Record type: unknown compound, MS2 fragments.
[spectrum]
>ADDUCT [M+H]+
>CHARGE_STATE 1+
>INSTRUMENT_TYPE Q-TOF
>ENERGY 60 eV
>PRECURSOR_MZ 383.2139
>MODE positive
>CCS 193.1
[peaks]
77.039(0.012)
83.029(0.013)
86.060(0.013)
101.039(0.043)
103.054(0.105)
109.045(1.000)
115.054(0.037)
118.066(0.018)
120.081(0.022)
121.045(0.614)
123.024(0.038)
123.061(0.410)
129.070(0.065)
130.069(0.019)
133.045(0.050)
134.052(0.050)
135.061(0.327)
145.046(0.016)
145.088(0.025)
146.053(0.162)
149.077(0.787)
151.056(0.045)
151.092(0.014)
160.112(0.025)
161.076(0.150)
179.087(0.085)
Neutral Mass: 382.2057
Precursor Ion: C23H28FN2O2+
Fragments: 149.077 C10H10F+; 121.045 C8H6F+; 109.045 C7H6F+
Diagnostic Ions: 109.045 = fluorobenzyl
Formula: C23H27FN2O2
Rdbe: 11
Groups: amide; aniline nitrogen; benzene ring; aryl fluoride
Smiles: CC(CNC(=O)C1(c2ccc(F)cc2)CCOCC1)N1CCc2ccccc21
Name: N-[2-(2,3-dihydro-1H-indol-1-yl)propyl]-4-(4-fluorophenyl)oxane-4-carboxamide
